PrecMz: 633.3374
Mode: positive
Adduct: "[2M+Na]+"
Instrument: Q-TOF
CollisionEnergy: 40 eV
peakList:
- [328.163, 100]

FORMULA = C16H23N3O3
FRAGMENTS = 328.163 C16H23N3NaO3+
